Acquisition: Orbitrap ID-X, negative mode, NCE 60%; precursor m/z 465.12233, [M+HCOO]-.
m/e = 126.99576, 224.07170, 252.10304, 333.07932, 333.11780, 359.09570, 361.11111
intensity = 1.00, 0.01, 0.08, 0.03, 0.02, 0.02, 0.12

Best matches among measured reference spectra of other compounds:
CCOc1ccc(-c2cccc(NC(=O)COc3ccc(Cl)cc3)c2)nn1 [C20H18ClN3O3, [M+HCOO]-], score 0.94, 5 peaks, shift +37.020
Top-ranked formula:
C24H21ClN2O3
Detected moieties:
amide; benzene ring; aryl chloride
Compound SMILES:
C(=O)(COc1ccc(Cl)cc1)Nc1ccc2c(c1)N(C(=O)c1ccccc1)CCC2
Putative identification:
N-(1-benzoyl-1,2,3,4-tetrahydroquinolin-7-yl)-2-(4-chlorophenoxy)acetamide
